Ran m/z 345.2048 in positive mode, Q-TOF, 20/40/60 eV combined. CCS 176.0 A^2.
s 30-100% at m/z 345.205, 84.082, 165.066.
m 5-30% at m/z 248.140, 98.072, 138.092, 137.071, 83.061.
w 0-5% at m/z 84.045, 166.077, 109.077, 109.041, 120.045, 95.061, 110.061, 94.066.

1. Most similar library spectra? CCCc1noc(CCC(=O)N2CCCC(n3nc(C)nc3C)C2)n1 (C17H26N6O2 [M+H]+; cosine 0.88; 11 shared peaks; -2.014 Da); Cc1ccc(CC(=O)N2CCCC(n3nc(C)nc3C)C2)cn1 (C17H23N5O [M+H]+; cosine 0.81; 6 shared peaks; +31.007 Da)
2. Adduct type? [M+H]+
3. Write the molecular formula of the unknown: C17H24N6O2
4. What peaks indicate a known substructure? 84.082 = tetrahydropyridinium (piperidine type)
5. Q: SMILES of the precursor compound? n1(C2CCCN(C(=O)CCc3nc(C4CC4)no3)C2)nc(C)nc1C
